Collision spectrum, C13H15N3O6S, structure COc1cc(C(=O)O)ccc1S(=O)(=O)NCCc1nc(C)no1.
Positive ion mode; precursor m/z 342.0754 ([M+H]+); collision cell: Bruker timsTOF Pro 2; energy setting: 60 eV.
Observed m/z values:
m/z | INTENSITY
65.0391 | 28
67.0550 | 16
75.0231 | 11
77.0389 | 100
79.0546 | 19
91.0192 | 3
93.0343 | 21
95.0497 | 23
103.0185 | 2
105.0340 | 15
111.0445 | 8
111.0551 | 9
119.0135 | 35
121.0297 | 32
123.0445 | 3
136.0163 | 17
Collision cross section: 176.7
